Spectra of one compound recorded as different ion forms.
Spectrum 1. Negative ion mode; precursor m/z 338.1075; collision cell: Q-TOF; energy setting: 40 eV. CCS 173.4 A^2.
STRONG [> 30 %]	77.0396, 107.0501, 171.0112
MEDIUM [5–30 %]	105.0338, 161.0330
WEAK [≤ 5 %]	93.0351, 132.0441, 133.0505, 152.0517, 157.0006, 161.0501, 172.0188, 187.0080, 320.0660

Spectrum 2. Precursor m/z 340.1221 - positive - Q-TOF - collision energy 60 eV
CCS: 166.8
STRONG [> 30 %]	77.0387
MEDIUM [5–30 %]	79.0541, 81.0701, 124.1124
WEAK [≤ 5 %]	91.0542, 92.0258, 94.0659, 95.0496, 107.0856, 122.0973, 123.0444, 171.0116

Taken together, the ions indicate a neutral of 339.1148 from 338.1075 as [M-H]-, 339.1148 from 340.1221 as [M+H]+.
Formula: C16H21NO5S
Fragments: from the [M+H]+ precursor, 124.1124 C8H14N+, 95.0496 C6H7O+, 81.0701 C6H9+, 79.0541 C6H7+, 77.0387 C6H5+
Smiles: COc1ccccc1S(=O)(=O)N1C(C(=O)O)CC2CCCCC21
